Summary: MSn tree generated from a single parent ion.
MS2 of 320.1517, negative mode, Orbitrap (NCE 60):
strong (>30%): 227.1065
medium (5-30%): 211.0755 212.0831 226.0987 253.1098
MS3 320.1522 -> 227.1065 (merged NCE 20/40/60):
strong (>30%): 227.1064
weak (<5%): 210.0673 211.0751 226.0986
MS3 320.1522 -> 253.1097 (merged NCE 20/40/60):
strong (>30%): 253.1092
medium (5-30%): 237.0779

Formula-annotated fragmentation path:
C18H18N5O- -(C5H5N2)-> C13H13N3O-
ADDUCT: [M-H]-
FORMULA: C18H19N5O
SMILES: Cc1ccc(Oc2ccc(Nc3cc(C(C)C)ncn3)cc2)nn1
